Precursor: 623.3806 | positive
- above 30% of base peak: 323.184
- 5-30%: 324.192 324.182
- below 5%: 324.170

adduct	[2M+Na]+
neutral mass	300.1950
formula	C17H24N4O
fragments	323.184 C17H24N4NaO+
instrument	Bruker timsTOF Pro 2
collision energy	40 eV
ccs	250.3
